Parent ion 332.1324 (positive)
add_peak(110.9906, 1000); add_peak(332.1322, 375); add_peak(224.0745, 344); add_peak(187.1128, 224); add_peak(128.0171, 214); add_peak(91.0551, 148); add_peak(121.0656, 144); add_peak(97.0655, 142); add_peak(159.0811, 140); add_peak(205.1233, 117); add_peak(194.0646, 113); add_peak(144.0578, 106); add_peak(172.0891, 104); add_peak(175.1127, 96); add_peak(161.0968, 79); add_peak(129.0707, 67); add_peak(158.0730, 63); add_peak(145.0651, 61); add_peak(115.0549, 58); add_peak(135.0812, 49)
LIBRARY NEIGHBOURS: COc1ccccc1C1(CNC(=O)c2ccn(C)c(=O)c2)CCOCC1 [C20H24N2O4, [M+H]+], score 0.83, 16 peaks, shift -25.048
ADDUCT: [M+H]+
NEUTRAL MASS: 331.1242
FORMULA: C18H21NO3S
FRAGMENTS: 224.0745 C11H14NO2S+; 187.1128 C13H15O+; 159.0811 C11H11O+; 128.0171 C5H6NOS+; 121.0656 C8H9O+; 110.9906 C5H3OS+; 97.0655 C6H9O+; 91.0551 C7H7+
SMILES: COc1ccccc1C1(CNC(=O)c2cccs2)CCOCC1
INSTRUMENT: Bruker timsTOF Pro 2
COLLISION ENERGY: stepped 20/40/60 eV
CCS: 170.1
